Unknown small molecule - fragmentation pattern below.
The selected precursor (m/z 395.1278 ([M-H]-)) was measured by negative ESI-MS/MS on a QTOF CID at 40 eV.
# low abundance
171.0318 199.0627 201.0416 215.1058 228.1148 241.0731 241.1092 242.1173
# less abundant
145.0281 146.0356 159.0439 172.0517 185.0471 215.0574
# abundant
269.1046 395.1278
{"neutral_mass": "396.1353", "precursor_ion": "C21H20ClN4O2-", "fragments": "269.1046 C14H13N4O2-; 215.0574 C10H7N4O2-; 185.0471 C9H5N4O-; 146.0356 C7H4N3O-", "formula": "C21H21ClN4O2", "rdbe": "13", "groups": "amide; benzene ring; pyridine; pyrimidine; aryl chloride", "smiles": "O=C(c1cc2c(=O)[nH]cnc2cn1)N1CCCCCC1Cc1ccccc1Cl"}
